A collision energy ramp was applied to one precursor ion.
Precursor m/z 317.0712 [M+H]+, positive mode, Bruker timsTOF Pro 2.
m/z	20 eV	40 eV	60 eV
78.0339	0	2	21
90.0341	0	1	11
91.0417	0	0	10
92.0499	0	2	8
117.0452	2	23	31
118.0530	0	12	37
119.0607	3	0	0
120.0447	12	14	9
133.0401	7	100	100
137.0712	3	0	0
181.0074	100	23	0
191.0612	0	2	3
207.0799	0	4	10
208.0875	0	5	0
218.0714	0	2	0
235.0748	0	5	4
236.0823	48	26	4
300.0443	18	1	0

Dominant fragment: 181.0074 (C7H5N2O2S+) at low energy, 133.0401 (C7H5N2O+) at high energy.
formula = C14H12N4O3S
smiles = NC(=O)c1ccccc1NS(=O)(=O)c1c[nH]c2ncccc12
name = 2-{1H-pyrrolo[2,3-b]pyridine-3-sulfonamido}benzamide
